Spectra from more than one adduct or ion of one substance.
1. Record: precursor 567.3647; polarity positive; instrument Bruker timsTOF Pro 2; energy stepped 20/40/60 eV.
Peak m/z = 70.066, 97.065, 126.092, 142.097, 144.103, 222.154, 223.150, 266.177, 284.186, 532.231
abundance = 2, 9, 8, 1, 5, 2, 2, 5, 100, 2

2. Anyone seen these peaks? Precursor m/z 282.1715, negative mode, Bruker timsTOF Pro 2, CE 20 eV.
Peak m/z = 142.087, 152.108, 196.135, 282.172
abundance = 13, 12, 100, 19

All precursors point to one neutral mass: 283.1787 from 567.3647 as [2M+H]+, 283.1788 from 282.1715 as [M-H]-.
{"formula": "C15H25NO4", "fragments": "from the [M-H]- precursor, 196.135 C11H18NO2-; 152.108 C9H14NO-; 142.087 C7H12NO2-", "smiles": "CC(CN(C(=O)C1C(C)OC(C)C1C)C1CC1)C(=O)O"}
